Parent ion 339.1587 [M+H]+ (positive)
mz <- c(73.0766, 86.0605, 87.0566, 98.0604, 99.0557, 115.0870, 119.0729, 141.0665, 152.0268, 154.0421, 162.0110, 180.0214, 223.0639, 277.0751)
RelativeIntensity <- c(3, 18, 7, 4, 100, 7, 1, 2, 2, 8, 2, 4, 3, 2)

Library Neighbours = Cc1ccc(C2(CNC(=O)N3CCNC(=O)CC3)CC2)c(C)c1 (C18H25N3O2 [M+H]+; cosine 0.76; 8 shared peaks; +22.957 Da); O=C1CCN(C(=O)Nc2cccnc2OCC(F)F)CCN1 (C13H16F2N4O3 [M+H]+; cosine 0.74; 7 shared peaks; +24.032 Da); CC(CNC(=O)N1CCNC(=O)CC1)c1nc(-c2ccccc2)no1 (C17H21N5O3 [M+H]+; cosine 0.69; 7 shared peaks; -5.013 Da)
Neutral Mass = 338.1510
Formula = C16H23ClN4O2
Fragments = 223.0639 C11H12ClN2O+, 180.0214 C9H7ClNO+, 154.0421 C8H9ClN+, 115.0870 C5H11N2O+, 99.0557 C4H7N2O+, 98.0604 C5H8NO+, 87.0566 C3H7N2O+, 86.0605 C4H8NO+
Smiles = CN(C)C(CNC(=O)N1CCNC(=O)CC1)c1ccc(Cl)cc1
Instrument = Bruker timsTOF Pro 2
Collision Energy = 40 eV
Ccs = 176.4
